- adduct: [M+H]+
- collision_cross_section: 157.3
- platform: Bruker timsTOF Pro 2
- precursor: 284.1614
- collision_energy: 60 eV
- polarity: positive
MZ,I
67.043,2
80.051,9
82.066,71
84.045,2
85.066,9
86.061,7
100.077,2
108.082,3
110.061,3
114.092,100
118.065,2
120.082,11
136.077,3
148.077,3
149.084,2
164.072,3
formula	C13H21N3O4
smiles	COCC1(C(N)=O)CCCN1C(=O)C1CN(C(C)=O)C1
name	1-(1-acetylazetidine-3-carbonyl)-2-(methoxymethyl)pyrrolidine-2-carboxamide
